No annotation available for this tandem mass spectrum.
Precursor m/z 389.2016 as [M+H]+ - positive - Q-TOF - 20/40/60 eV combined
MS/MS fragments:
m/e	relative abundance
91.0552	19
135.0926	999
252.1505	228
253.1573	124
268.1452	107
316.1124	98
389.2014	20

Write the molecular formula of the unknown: C20H28N4O2S. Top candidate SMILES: CCN(CC)S(=O)(=O)c1ccc2c(c1)CCN2Cc1cc2n(n1)CCCC2.
